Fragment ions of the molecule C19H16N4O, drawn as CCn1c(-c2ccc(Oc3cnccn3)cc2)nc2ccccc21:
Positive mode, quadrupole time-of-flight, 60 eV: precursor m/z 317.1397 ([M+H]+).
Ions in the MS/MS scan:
Product m/z	Intensity
92.050	100.0
193.076	87.0
194.084	96.0
206.084	61.1
220.088	66.0
233.095	59.3
234.102	62.2
261.114	56.3
